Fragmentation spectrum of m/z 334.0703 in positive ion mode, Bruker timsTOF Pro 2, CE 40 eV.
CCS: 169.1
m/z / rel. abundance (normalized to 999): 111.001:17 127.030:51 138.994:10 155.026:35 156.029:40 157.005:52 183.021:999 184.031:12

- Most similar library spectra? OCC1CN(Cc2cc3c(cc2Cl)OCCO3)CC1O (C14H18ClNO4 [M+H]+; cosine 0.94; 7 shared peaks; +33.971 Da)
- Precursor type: [M+H]+
- Formula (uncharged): C14H12ClN5O3
- Fragmentation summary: 183.021 C9H8ClO2+, 157.005 C7H6ClO2+, 155.026 C8H8ClO+
- What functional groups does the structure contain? benzene ring, pyrazole, aryl chloride
- Give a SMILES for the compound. O=c1c2cnn(C)c2nnn1Cc1cc2c(cc1Cl)OCCO2
